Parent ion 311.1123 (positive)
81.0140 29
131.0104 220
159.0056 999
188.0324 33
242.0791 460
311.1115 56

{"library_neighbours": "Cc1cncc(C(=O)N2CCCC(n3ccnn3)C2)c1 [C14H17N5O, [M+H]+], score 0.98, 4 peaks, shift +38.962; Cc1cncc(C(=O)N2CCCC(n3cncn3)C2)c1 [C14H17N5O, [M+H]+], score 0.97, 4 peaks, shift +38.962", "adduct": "[M+H]+", "formula": "C14H13F3N4O", "fragments": "242.0791 C12H11F3NO+, 159.0056 C7H2F3O+, 131.0104 C6H2F3+", "smiles": "O=C(c1cc(F)c(F)cc1F)N1CCC(n2ccnn2)CC1", "instrument": "Bruker timsTOF Pro 2", "collision_energy": "20/40/60 eV combined", "ccs": "173.8"}
